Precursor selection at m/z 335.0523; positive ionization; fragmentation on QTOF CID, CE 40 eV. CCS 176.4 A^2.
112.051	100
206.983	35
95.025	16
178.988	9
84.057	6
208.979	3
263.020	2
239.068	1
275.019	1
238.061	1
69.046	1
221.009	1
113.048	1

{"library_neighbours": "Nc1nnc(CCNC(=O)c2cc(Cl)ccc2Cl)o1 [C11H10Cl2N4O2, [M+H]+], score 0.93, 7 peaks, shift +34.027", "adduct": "[M+H]+", "candidate_formulas": "C9H13F3N2O6S (+1.1 ppm), C12H10ClF3N4O2 (+1.8 ppm), C14H10F4O5 (-4.2 ppm), C14H17Cl2FN2S (-7.0 ppm); 112 CHNOPSFCl formulas within 10 ppm", "formula": "C12H10ClF3N4O2", "smiles": "Nc1nnc(CCNC(=O)c2cc(Cl)cc(C(F)(F)F)c2)o1"}
